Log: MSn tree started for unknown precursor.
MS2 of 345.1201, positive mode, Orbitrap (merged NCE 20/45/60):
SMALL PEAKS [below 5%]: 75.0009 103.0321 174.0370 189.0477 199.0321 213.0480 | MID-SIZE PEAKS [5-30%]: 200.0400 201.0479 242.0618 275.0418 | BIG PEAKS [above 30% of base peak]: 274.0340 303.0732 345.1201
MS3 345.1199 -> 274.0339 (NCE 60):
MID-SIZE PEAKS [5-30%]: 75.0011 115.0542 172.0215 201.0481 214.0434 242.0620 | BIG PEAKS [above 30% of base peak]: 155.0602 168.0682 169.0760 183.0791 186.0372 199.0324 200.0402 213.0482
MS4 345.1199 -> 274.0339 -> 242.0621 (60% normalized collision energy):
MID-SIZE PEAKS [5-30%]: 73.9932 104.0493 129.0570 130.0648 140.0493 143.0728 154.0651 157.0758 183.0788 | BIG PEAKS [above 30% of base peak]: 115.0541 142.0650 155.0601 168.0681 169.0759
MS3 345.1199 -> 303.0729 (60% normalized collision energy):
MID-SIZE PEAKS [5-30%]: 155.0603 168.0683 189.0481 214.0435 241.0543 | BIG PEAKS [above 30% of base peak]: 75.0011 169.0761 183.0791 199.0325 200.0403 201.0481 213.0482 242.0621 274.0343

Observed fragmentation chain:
C17H21N4S2+ -(C5H11)-> C12H10N4S2+ -(S)-> C12H10N4S+
C17H21N4S2+ -(C3H6)-> C14H15N4S2+
1. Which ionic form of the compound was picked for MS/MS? [M+H]+
2. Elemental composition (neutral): C17H20N4S2
3. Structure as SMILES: CCn1c(SC(C)C)nnc1-c1cc(-c2ccccc2)sc1N
